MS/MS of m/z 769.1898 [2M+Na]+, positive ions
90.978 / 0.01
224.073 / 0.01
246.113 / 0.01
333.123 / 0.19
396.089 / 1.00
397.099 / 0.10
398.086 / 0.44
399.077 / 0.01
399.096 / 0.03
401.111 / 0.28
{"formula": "C19H17ClFN3O2", "groups": "amide, methoxy, benzene ring, pyrazole, aryl fluoride, aryl chloride", "smiles": "COC(CNC(=O)c1c[nH]nc1-c1ccccc1F)c1cccc(Cl)c1", "instrument": "Bruker timsTOF Pro 2", "collision_energy": "40 eV", "ccs": "265.0"}
